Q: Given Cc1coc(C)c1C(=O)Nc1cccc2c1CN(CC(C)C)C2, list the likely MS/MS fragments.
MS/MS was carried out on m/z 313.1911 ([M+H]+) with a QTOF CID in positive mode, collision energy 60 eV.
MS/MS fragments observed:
strong (above 30% of base peak)	123.0444 [C7H7O2+]
medium (5-30%)	143.0729 91.0548 [C7H7+] 132.0447 [C8H6NO+]
weak (below 5%)	144.0807 168.0809 [C12H10N+] 116.0498 [C8H6N+] 146.0603 [C9H8NO+] 154.0654 [C11H8N+] 141.0704 [C11H9+] 170.0603 [C11H8NO+] 133.0763 [C8H9N2+] 77.0393 [C6H5+] 117.0576 [C8H7N+] 118.0652 [C8H8N+] 128.0620
CCS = 181.5
